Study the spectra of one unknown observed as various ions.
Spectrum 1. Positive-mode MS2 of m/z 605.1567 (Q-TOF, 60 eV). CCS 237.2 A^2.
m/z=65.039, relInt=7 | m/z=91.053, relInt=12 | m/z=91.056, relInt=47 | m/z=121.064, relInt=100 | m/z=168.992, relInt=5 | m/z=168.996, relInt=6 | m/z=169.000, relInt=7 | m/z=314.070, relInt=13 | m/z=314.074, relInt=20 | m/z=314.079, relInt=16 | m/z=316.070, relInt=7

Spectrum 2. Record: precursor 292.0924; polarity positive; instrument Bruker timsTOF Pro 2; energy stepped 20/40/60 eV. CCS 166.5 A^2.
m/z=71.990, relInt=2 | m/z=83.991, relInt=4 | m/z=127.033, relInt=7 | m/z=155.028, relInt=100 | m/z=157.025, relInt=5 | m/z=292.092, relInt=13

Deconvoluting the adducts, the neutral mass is 291.0837 from 605.1567 as [2M+Na]+; 291.0851 from 292.0924 as [M+H]+.
Write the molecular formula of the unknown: C14H14FN3OS
Fragment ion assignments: from the [M+H]+ precursor, 155.028 C6H7N2OS+; 127.033 C5H7N2S+; 83.991 C3H2NS+
Structural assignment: CCNc1nc(C(=O)N2CCc3c(F)cccc32)cs1
